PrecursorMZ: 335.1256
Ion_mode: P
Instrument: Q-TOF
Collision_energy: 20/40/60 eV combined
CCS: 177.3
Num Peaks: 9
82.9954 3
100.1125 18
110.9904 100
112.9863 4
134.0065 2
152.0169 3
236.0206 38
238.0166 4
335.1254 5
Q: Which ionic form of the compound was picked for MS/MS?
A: [M+H]+
Q: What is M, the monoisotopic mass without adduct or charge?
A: 334.1174
Q: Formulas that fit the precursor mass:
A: C15H27O2PS2 (-2.1 ppm), C16H18F4O3 (-2.6 ppm), C17H22N2OS2 (+2.9 ppm), C13H22ClF3O4 (+7.3 ppm), C17H19FN2O2S (+9.6 ppm); 77 CHNOPSFCl formulas within 10 ppm
Q: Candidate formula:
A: C17H22N2OS2
Q: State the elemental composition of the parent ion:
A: C17H23N2OS2+
Q: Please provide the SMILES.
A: C1CN(C(CNC(=O)c2cccs2)c2cccs2)CCC1C
Q: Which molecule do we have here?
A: N-[2-(4-methylpiperidin-1-yl)-2-(thiophen-2-yl)ethyl]thiophene-2-carboxamide
